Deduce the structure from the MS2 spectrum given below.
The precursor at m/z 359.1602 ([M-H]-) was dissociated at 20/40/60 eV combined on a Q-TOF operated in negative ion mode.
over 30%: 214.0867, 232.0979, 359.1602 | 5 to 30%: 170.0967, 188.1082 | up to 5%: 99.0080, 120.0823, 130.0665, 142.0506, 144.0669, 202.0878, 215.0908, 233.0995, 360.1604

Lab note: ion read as [M-H]-, so M = 359.1602 + 1.0073 = 360.1675 Da.
Taking C19H24N2O5 from the 68 candidates at 10 ppm (-2.9 ppm error, RDBE 9).
Assigned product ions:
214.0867 C13H12NO2-, loss of C6H11NO3
202.0878 C12H12NO2-, loss of C7H11NO3
188.1082 C12H14NO-, loss of C7H9NO4
170.0967 C12H12N-, loss of C7H11NO5
144.0669 C6H10NO3-, loss of C13H13NO2
120.0823 C8H10N-, loss of C11H13NO5
99.0080 C4H3O3-, loss of C15H20N2O2
Taken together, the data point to C1C(C(=O)N2CCOC(CC(=O)O)C2)CC(=O)N1c1cccc(C)c1C (C19H24N2O5).
